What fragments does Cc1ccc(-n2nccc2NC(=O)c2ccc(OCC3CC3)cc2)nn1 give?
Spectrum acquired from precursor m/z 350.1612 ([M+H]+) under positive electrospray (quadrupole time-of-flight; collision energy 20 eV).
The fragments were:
> 30 % at m/z 121.0289 [C7H5O2+] 175.0760 [C11H11O2+].
CCS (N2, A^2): 190.6
